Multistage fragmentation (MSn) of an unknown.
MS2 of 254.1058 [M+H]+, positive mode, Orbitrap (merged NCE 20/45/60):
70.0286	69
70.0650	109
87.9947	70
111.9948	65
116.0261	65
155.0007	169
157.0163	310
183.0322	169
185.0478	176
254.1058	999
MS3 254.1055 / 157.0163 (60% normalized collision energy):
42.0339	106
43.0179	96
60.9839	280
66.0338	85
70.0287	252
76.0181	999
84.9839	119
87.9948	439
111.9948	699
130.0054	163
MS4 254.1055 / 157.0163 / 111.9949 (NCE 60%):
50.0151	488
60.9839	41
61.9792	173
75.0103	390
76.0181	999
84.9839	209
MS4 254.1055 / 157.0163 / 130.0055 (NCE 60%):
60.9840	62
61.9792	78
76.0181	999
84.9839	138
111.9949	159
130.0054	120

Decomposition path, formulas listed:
C12H17ClN3O+, minus C6H11N gives C6H6ClN2O+, minus CH3NO gives C5H3ClN+
C12H17ClN3O+, minus C6H11N gives C6H6ClN2O+, minus CHN gives C5H5ClNO+
Formula: C12H16ClN3O
Smiles: CCNc1ncc(C(=O)N2CCCC2)cc1Cl
